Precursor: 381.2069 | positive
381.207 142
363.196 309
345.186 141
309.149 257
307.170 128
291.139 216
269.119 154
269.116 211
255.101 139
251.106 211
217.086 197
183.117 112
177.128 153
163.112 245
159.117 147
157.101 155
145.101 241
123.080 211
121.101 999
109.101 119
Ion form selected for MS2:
[M+H-H2O]+
Exact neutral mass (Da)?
398.2093
Formula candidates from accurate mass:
C24H30O5 (+2.2 ppm), C13H29F2N8O2P (-4.3 ppm), C17H33ClF2N4S (+4.9 ppm); 36 CHNOPSFCl formulas within 5 ppm
Which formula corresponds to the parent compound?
C24H30O5
The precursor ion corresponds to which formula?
C24H29O4+
What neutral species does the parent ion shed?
H2O (water) to 363.196
Can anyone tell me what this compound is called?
beraprost
SMILES:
CC#CCC(C)C(O)C=CC1C(O)CC2Oc3c(CCCC(=O)O)cccc3C21
MS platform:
Orbitrap ID-X
Which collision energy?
NCE 20%
